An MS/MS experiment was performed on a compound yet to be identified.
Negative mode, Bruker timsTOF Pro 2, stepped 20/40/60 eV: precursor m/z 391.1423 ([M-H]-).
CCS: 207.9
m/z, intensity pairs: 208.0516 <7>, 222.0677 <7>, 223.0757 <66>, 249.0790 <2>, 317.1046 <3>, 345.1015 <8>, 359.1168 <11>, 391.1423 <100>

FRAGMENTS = 359.1168 C20H15N4O3-; 345.1015 C19H13N4O3-; 317.1046 C18H13N4O2-; 222.0677 C13H8N3O-; 208.0516 C12H6N3O-
FORMULA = C21H20N4O4
SMILES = COCC(NC(=O)c1cccc(-c2c[nH]c3nc(=O)n(C)c-3c2)c1)c1ccco1
NAME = N-[1-(furan-2-yl)-2-methoxyethyl]-3-{1-methyl-2-oxo-1H,2H,4H-imidazo[4,5-b]pyridin-6-yl}benzamide
